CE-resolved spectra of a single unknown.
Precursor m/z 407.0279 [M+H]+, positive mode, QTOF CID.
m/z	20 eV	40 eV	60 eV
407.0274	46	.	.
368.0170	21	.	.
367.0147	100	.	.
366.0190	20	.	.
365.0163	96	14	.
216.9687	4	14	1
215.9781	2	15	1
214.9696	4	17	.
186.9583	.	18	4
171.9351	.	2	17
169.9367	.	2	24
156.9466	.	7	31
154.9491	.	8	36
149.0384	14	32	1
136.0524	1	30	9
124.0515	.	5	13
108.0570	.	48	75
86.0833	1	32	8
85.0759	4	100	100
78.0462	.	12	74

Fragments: 365.0163 C12H18BrN2O4S+, 215.9781 C8H9BrO2+, 214.9696 C8H8BrO2+, 169.9367 C6H3BrO+, 154.9491 C6H4Br+, 136.0524 C8H8O2+, 108.0570 C7H8O+, 86.0833 C4H10N2+
Formula: C14H19BrN2O5S
Name: 1-[4-(4-bromo-2,5-dimethoxybenzenesulfonyl)piperazin-1-yl]ethan-1-one
Smiles: COc1cc(S(=O)(=O)N2CCN(C(C)=O)CC2)c(OC)cc1Br
